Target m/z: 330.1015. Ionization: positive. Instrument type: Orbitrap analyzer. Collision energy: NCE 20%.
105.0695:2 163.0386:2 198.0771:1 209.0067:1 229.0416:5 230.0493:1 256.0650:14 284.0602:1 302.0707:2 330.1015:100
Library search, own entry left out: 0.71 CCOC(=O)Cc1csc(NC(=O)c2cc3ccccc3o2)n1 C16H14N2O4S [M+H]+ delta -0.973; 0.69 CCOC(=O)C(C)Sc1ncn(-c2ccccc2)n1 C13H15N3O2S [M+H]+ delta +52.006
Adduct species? [M+H]+
Candidate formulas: C15H15N5O2S (-1.3 ppm), C12H13F2N5O4 (+2.0 ppm), C10H18F2N3O5P (-3.0 ppm), C23H11N3 (-3.3 ppm); 29 CHNOPSFCl formulas within 5 ppm
Formula: C15H15N5O2S
Main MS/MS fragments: 256.0650 C12H10N5S+
Double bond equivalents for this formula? 11
Predicted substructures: ester; thioether; pyridine
Top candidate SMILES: c1(-c2cccnc2)nnc2ccc(SC(C)C(=O)OCC)nn12
